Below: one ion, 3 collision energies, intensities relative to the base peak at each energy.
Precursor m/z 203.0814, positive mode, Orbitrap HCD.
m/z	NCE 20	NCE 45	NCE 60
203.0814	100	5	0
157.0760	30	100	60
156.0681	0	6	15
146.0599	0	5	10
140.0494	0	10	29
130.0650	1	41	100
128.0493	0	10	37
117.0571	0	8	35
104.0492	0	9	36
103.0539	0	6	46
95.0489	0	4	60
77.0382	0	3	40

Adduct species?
[M+H]+
What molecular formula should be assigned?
C11H10N2O2
Deduced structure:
O=C(O)Cc1cnn(-c2ccccc2)c1
Annotated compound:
(1-phenyl-1H-pyrazol-4-yl)acetic acid
